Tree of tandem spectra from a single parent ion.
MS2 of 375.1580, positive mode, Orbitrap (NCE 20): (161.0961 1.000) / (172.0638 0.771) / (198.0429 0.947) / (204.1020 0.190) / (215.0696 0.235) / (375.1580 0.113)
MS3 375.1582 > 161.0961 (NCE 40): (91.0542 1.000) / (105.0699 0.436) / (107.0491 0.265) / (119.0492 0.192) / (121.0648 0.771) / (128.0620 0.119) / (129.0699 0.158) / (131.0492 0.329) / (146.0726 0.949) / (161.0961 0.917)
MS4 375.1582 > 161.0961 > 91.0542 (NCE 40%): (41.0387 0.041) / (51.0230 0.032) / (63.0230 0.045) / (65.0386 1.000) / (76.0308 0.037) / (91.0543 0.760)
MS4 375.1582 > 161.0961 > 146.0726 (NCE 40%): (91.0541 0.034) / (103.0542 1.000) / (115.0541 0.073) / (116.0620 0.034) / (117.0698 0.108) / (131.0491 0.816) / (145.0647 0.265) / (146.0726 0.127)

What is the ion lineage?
C19H24ClN4O2+ -(C8H11ClN4O)-> C11H13O+ -(C4H6O)-> C7H7+
C19H24ClN4O2+ -(C8H11ClN4O)-> C11H13O+ -(CH3)-> C10H10O+
Adduct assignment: [M+H]+. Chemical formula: C19H23ClN4O2. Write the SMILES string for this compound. COc1ccccc1C1(CNC(=O)N2CCC(n3cc(Cl)cn3)C2)CC1.
